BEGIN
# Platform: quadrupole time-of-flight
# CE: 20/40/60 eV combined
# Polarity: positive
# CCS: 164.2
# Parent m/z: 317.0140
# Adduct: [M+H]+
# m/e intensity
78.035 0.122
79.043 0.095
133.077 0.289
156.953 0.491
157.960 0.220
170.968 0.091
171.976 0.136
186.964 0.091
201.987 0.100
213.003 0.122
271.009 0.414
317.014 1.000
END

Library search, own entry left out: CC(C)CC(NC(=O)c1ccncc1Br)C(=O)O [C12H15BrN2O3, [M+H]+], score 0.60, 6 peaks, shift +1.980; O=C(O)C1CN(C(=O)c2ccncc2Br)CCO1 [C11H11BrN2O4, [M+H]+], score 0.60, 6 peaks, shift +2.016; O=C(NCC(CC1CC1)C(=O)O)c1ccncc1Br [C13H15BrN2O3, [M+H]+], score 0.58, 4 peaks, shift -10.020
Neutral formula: C11H13BrN2O4
Putative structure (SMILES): c1cncc(Br)c1C(=O)NC(C)(COC)C(=O)O
